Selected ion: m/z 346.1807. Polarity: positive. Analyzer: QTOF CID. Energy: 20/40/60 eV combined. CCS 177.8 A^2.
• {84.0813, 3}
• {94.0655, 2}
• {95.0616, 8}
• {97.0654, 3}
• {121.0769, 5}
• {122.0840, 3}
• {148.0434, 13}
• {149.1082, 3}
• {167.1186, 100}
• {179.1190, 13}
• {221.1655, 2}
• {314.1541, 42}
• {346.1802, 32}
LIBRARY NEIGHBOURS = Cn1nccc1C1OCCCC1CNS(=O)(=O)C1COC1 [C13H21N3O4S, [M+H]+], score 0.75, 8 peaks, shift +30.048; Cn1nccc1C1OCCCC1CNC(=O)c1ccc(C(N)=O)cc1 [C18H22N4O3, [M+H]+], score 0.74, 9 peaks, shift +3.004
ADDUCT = [M+H]+
NEUTRAL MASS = 345.1722
CANDIDATE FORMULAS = C18H26F3NS (-1.1 ppm), C12H26ClF2N5O2 (-2.6 ppm), C15H27N3O4S (+3.5 ppm); 46 CHNOPSFCl formulas within 10 ppm
FORMULA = C15H27N3O4S
FRAGMENTS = 314.1541 C14H24N3O3S+; 179.1190 C10H15N2O+; 167.1186 C9H15N2O+; 148.0434 C5H10NO2S+; 95.0616 C5H7N2+
SMILES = COC(C)(C)CS(=O)(=O)NCC1CCCOC1c1ccnn1C
